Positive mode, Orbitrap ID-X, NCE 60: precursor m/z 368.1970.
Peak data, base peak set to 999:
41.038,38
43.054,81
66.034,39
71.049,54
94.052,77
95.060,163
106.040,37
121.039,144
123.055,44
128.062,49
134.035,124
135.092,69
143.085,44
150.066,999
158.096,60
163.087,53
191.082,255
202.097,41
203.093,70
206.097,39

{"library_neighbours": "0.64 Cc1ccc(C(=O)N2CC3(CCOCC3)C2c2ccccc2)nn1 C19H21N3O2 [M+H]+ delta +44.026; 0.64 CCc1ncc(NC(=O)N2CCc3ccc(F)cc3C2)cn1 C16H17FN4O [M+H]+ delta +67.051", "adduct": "[M+H]+", "candidate_formulas": "C21H25N3O3 (+0.4 ppm), C11H23F2N9O3 (+1.4 ppm), C16H26ClN7O (+2.7 ppm), C18H26FN3O4 (-2.8 ppm), C16H34ClN3S2 (+4.0 ppm); 24 CHNOPSFCl formulas within 5 ppm", "formula": "C21H25N3O3", "fragments": "191.082 C10H11N2O2+; 150.066 C7H8N3O+; 134.035 C6H4N3O+; 121.039 C6H5N2O+; 95.060 C5H7N2+", "smiles": "CC(C)C(=O)Nc1cc(C(=O)N2CCC(O)(c3ccccc3)CC2)ccn1"}
